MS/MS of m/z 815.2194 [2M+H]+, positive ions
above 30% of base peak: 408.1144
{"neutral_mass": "407.1052", "formula": "C20H17N5O3S", "instrument": "Bruker timsTOF Pro 2", "collision_energy": "20 eV", "ccs": "278.9"}
